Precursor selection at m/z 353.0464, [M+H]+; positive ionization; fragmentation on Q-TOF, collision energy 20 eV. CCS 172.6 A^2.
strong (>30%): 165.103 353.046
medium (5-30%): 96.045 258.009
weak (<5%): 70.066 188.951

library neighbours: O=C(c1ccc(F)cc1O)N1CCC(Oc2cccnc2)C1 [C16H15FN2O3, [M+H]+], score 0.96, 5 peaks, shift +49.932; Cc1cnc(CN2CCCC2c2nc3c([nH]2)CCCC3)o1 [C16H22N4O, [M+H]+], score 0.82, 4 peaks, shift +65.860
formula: C16H14Cl2N2O3
diagnostic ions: 70.066 = pyrrolinium (proline/pyrrolidine immonium)
smiles: Clc1cc(O)c(C(=O)N2CCC(Oc3cccnc3)C2)c(Cl)c1
